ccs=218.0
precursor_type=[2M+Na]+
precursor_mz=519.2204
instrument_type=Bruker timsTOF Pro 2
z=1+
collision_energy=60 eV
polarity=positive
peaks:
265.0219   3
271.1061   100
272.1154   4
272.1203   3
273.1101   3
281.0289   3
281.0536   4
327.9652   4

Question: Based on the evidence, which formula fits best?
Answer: C13H16N2O3
Question: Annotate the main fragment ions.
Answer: 271.1061 C13H16N2NaO3+
